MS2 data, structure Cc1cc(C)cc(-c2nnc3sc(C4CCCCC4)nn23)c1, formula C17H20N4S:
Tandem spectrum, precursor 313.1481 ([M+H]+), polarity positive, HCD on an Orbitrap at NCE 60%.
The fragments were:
'55.054': 100 C4H7+
'83.085': 10 C6H11+
'91.054': 4 C7H7+
'93.069': 11 C7H9+
'130.065': 3
'131.073': 9
'132.080': 36
'146.084': 3
'147.091': 2
'204.059': 3
'206.074': 3
'231.070': 22 C11H11N4S+
'313.149': 3 C17H21N4S+
